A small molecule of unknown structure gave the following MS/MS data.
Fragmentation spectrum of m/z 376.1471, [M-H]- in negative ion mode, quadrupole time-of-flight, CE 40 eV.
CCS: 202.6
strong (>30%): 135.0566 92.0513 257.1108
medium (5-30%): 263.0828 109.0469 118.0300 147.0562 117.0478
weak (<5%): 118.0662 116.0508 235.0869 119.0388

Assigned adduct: [M-H]-. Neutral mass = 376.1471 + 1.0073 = 377.1544 Da.
98 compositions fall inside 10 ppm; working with C22H20FN3O2 (+1.1 ppm; RDBE 14).
Proposed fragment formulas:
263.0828 C16H11N2O2-, loss of C6H8FN
257.1108 C15H14FN2O-, loss of C7H5NO
135.0566 C7H7N2O-, loss of C15H12FNO
118.0300 C7H4NO-, loss of C15H15FN2O
109.0469 C7H6F-, loss of C15H13N3O2
Substructure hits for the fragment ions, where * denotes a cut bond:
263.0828 *C(=O)Nc1ccc(C(=O)NCCc2ccccc2*)cc1
257.1108 *Nc1ccc(C(=O)NCCc2ccccc2F)cc1
135.0566 *NC(=O)Nc1ccccc1
118.0300 *C(=O)Nc1ccccc1
The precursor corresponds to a C22H20FN3O2 species with structure O=C(Nc1ccccc1)Nc1ccc(C(=O)NCCc2ccccc2F)cc1.
